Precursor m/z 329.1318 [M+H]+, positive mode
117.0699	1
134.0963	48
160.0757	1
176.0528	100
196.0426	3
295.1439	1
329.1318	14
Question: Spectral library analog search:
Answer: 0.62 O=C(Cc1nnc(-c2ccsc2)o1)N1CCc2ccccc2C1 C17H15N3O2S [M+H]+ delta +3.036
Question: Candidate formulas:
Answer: C18H20N2O2S (-0.1 ppm), C16H14F2N6 (-0.8 ppm), C17H22ClFO3 (+1.1 ppm), C16H22FO4P (+1.7 ppm), C11H17FN8OS (+4.6 ppm); 27 CHNOPSFCl formulas within 5 ppm
Question: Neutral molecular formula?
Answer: C18H20N2O2S
Question: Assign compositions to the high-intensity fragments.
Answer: 176.0528 C10H10NS+; 134.0963 C9H12N+
Question: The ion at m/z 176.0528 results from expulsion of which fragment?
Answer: C8H11NO2
Question: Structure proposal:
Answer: COc1ccc(OC)c(NC(=S)N2CCc3ccccc3C2)c1
Question: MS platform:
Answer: Orbitrap ID-X
Question: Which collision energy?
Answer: NCE 20
